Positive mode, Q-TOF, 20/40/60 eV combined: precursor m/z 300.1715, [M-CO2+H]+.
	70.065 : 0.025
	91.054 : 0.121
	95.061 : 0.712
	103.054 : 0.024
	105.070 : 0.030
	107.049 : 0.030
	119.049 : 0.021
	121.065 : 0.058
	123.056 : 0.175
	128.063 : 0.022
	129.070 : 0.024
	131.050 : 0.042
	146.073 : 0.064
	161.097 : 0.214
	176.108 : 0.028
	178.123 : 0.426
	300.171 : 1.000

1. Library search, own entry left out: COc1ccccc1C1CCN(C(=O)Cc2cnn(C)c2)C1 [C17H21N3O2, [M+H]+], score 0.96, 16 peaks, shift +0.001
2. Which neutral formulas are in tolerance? C13H24F3N3O2S (-0.2 ppm), C19H17N7 (-1.4 ppm), C18H21N3O4 (+2.5 ppm), C16H23F2N3OS (+3.1 ppm), C10H26ClN7O2S (-4.9 ppm); 50 CHNOPSFCl formulas within 10 ppm
3. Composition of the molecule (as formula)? C18H21N3O4
4. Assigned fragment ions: 123.056 C6H7N2O+, 95.061 C5H7N2+, 91.054 C7H7+
5. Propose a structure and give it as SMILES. COc1ccc2c(c1)OCCN2C(=O)c1n[nH]c2c1CC(C)OC2C
